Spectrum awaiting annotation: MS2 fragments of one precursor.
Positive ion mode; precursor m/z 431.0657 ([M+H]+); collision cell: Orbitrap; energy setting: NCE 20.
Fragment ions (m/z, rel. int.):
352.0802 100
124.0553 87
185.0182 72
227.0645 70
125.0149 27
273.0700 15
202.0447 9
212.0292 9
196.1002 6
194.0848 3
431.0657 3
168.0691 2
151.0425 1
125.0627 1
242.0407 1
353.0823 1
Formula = C18H20ClFN2O3S2
Smiles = CS(=O)(=O)N(CC(=O)NCCSCc1cccc(Cl)c1)c1ccc(F)cc1
